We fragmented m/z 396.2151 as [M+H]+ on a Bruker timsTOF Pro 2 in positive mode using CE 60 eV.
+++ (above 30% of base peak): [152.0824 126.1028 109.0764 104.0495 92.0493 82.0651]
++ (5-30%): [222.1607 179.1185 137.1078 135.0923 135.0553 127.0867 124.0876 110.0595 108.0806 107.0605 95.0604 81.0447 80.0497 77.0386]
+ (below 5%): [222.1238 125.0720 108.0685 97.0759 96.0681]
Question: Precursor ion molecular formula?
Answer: C20H26N7O2+
Question: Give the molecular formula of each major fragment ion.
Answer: 152.0824 C7H10N3O+, 126.1028 C6H12N3+, 124.0876 C6H10N3+, 109.0764 C6H9N2+, 108.0806 C7H10N+, 92.0493 C6H6N+, 82.0651 C5H8N+, 80.0497 C5H6N+
Question: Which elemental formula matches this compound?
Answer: C20H25N7O2
Question: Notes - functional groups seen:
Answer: amide, benzene ring, piperidine
Question: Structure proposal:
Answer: CC(C)c1nc(C2CCN(C(=O)C(C)n3nnc(-c4ccccc4)n3)CC2)no1
